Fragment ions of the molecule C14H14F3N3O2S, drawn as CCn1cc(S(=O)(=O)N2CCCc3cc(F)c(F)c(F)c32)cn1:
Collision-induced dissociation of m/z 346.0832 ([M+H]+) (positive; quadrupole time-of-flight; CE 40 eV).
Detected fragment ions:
abundant (over 30%)	96.069 [C5H8N2+], 186.053 [C9H7F3N+], 187.061
less abundant (5 to 30%)	81.046, 161.039, 166.048, 172.037 [C8H5F3N+]
low abundance (up to 5%)	159.023
